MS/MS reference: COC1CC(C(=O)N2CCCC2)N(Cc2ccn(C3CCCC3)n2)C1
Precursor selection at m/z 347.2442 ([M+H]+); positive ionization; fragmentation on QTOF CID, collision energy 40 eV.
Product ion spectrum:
81.0454=35 149.1076=100 248.1760=13
CCS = 186.0
